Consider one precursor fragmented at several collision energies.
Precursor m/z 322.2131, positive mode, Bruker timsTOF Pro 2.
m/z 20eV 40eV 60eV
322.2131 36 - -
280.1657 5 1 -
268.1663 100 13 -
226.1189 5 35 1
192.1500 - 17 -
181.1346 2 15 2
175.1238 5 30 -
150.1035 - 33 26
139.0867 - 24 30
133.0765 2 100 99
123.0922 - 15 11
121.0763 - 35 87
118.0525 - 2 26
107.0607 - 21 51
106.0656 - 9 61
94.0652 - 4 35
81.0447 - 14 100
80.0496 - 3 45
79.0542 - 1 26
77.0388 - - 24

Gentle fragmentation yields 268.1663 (C13H22N3O3+) as the main ion, while stronger fragmentation makes 81.0447 (C4H5N2+) the main ion.
Question: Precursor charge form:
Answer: [M+H]+
Question: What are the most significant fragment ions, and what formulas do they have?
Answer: 268.1663 C13H22N3O3+, 226.1189 C10H16N3O3+, 192.1500 C11H18N3+, 181.1346 C10H17N2O+, 175.1238 C11H15N2+, 150.1035 C8H12N3+, 139.0867 C7H11N2O+, 133.0765 C8H9N2+
Question: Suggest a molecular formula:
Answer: C17H27N3O3
Question: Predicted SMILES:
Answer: CC(C)n1cc(C2CN(C(=O)COCC3CC3)CC2CO)cn1
